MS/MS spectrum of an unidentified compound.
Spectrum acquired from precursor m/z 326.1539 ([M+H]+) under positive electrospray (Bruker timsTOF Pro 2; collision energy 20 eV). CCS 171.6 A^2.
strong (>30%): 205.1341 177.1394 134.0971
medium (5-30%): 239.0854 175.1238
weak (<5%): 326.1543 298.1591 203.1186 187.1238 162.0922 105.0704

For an [M+H]+ ion, the uncharged species has mass 326.1539 - 1.0073 = 325.1466 Da.
Formula: C15H23N3O3S, +1.9 ppm, RDBE 6 (one of 37 candidates at 10 ppm).
Can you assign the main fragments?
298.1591 C14H24N3O2S+, loss of carbon monoxide (CO)
239.0854 C11H15N2O2S+, loss of C4H9NO
205.1341 C12H17N2O+, loss of C3H7NO2S
177.1394 C11H17N2+, loss of C4H7NO3S
175.1238 C11H15N2+, loss of C4H9NO3S
134.0971 C9H12N+, loss of C6H12N2O3S
Substructures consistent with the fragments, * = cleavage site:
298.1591 *NCCCN(C(*)Cc1ccccc1)S(=O)(=O)NC(C)C
239.0854 *C(Cc1ccccc1)N(*)S(=O)(=O)NC(C)C
205.1341 *N1CCCNC(=O)C1Cc1ccccc1
The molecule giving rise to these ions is CC(C)NS(=O)(=O)N1CCCNC(=O)C1Cc1ccccc1 (C15H23N3O3S).
Alternative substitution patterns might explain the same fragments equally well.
